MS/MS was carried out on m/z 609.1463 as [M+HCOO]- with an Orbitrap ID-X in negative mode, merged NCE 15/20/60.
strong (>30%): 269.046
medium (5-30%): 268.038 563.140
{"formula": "C26H28O14", "neutral_losses": "CH2O2 (formic acid from the adduct) to 563.140", "rdbe": "13", "class": "Flavonoids / Flavonoid glycosides", "np_class": "Shikimates and Phenylpropanoids > Flavonoids", "smiles": "O=c1cc(-c2ccc(O)cc2)oc2cc(OC3OC(CO)C(O)C(O)C3OC3OCC(O)(CO)C3O)cc(O)c12", "name": "apiin"}
